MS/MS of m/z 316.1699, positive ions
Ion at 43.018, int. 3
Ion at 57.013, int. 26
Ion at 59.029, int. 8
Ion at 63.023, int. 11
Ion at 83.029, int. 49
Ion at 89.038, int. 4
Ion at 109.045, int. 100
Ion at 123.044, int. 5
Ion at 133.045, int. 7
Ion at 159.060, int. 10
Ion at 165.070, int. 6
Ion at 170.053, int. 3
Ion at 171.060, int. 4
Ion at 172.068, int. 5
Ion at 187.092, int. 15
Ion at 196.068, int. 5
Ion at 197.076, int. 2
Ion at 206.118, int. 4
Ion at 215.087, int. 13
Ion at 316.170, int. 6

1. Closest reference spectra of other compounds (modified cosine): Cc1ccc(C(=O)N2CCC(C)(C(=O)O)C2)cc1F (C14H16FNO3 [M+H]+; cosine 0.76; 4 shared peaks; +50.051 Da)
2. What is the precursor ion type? [M+H]+
3. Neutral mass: 315.1635
4. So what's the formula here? C19H22FNO2
5. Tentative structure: Fc1ccccc1COc1cccc(CNCC2CCCO2)c1
6. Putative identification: N-{3-[(2-fluorobenzyl)oxy]benzyl}-N-(tetrahydro-2-furanylmethyl)amine
7. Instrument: Orbitrap ID-X, MSn scans merged into one pseudo-MS2
8. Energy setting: stepped or merged NCE 20/30/40/60
